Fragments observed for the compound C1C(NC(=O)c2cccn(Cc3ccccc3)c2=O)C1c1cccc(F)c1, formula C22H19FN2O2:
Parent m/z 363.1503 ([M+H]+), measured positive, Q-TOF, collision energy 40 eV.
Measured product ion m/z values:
[91.054,100%] [C7H7+]  [212.071,14%] [C13H10NO2+]  [135.061,6%] [C9H8F+]  [115.055,2%] [C9H7+]
Collision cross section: 194.5
